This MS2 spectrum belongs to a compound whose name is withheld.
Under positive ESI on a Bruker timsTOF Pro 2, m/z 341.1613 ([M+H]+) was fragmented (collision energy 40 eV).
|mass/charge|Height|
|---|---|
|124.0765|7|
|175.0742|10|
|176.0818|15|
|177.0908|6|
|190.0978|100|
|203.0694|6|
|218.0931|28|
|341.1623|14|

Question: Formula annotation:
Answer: C18H20N4O3
Question: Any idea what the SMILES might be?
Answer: COc1cccc(NC(=O)Cc2c(C)nc3c(c2C)c(=O)[nH]n3C)c1
Question: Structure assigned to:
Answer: N-(3-methoxyphenyl)-2-{1,4,6-trimethyl-3-oxo-1H,2H,3H-pyrazolo[3,4-b]pyridin-5-yl}acetamide
